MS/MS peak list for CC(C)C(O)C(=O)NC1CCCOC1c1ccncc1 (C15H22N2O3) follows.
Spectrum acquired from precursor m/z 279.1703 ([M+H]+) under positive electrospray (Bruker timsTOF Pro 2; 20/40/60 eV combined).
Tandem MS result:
Abundant: 134.0605 [C8H8NO+] / 162.0919 [C10H12NO+] | Less abundant: 106.0656 [C7H8N+] | Low abundance: 80.0500 [C5H6N+]
CCS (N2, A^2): 167.8
